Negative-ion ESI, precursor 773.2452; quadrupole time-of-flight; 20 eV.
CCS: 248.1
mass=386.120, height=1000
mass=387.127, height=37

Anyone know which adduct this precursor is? [2M-H]-
Monoisotopic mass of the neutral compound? 387.1253
What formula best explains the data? C19H21N3O4S
